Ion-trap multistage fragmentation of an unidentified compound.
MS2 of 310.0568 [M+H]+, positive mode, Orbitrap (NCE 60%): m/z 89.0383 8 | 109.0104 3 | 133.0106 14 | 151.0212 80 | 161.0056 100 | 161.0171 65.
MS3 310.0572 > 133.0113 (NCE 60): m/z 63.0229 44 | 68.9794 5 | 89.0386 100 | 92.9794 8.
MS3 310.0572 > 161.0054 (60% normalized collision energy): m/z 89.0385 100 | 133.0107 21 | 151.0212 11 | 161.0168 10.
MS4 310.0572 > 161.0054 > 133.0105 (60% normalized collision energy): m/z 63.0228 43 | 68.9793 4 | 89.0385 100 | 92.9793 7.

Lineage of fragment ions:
C14H16NO3S2+ -(C6H11NO3S)-> C8H5S+
C14H16NO3S2+ -(C5H11NO2S)-> C9H5OS+ -(CO)-> C8H5S+
Question: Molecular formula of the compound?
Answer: C14H15NO3S2
Question: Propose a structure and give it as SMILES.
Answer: CS(=O)(=O)C1CCN(C(=O)c2ccc3sccc3c2)C1
